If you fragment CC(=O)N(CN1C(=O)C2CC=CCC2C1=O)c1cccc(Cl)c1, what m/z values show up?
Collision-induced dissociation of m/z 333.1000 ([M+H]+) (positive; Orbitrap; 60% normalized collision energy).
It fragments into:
strong (>30%): 81.0695 140.0260
medium (5-30%): 79.0539 152.0705
weak (<5%): 43.0177 58.0285
